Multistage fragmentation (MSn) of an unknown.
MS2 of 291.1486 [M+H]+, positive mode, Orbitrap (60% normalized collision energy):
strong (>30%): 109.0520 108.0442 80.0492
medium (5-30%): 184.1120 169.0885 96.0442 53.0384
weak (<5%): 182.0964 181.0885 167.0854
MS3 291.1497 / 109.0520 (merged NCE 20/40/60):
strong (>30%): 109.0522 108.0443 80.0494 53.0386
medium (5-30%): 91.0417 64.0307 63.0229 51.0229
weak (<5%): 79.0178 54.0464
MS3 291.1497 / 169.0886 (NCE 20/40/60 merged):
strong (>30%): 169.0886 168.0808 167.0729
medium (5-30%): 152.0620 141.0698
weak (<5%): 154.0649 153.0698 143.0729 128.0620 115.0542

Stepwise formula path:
C19H19N2O+, minus C13H12N gives C6H7NO+
C19H19N2O+, minus C7H8NO gives C12H11N+
Q: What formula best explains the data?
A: C19H18N2O
Q: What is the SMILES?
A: Cc1ccc(-c2ccccc2)cc1NCc1ccc(=O)[nH]c1
